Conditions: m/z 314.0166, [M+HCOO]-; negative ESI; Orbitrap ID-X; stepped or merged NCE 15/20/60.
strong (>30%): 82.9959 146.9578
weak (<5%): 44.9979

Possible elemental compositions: C11H11NO3S2 (+1.3 ppm), C8H7ClF3N3O2 (+1.9 ppm), C6H6F3N5O2S (-3.8 ppm), C8H4FN5O5 (-4.6 ppm); 19 CHNOPSFCl formulas within 5 ppm. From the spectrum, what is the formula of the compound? C11H11NO3S2. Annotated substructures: phenol, aniline nitrogen, sulfonamide, benzene ring, thiophene. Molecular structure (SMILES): CN(c1ccc(O)cc1)S(=O)(=O)c1cccs1.
